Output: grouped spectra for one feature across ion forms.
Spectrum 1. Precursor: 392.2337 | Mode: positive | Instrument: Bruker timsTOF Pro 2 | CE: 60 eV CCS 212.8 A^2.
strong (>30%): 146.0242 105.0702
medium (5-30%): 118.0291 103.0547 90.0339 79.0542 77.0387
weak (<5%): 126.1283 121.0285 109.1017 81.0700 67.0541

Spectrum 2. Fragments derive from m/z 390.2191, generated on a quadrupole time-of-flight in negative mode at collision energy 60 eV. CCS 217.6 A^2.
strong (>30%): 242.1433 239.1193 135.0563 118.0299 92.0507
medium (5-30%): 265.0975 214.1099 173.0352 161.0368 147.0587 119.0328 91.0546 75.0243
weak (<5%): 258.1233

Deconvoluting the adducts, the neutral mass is 391.2264 from 392.2337 as [M+H]+; 391.2264 from 390.2191 as [M-H]-.
1. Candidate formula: C24H29N3O2
2. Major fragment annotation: from the [M-H]- precursor, 242.1433 C15H18N2O-, 239.1193 C15H15N2O-, 135.0563 C7H7N2O-, 118.0299 C7H4NO-, 92.0507 C6H6N-
3. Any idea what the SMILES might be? C1CCC1C1CCN(C(=O)Nc2ccc(C(=O)NCCc3ccccc3)cc2)C1
